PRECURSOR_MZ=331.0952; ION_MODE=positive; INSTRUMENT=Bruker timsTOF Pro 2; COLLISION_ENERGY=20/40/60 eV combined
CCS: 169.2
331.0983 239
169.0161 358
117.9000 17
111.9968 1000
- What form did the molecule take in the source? [M+H-CH3OH]+
- Monoisotopic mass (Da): 362.1146
- Assigned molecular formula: C17H19ClN4O3
- Formula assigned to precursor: C16H16ClN4O2+
- Best-matching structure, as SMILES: COC1(c2nc(C3CC3)no2)CCN(C(=O)c2ccc(Cl)cn2)CC1
- What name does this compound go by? 5-chloro-2-[4-(3-cyclopropyl-1,2,4-oxadiazol-5-yl)-4-methoxypiperidine-1-carbonyl]pyridine
